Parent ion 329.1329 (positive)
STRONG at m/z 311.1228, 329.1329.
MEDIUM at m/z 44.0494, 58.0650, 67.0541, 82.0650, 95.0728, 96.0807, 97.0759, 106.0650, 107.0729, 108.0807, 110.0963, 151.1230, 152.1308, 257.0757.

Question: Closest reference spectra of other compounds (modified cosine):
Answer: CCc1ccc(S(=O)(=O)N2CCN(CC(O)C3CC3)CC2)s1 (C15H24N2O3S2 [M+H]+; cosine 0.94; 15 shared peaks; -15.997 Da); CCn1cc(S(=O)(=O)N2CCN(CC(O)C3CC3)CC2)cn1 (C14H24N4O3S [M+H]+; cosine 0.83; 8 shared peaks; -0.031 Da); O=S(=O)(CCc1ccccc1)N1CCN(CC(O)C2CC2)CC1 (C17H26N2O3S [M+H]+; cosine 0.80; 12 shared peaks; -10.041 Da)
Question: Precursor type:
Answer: [M+H]+
Question: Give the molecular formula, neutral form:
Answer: C15H21FN2O3S
Question: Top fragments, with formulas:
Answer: 311.1228 C15H20FN2O2S+; 151.1230 C9H15N2+; 110.0963 C7H12N+; 107.0729 C7H9N+; 97.0759 C5H9N2+
Question: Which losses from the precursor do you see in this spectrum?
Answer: H2O (water) to 311.1228
Question: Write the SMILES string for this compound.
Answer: O=S(=O)(c1cccc(F)c1)N1CCN(CC(O)C2CC2)CC1
Question: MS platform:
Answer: Orbitrap ID-X, MSn scans merged into one pseudo-MS2
Question: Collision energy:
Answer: NCE 20/30/40/60 merged
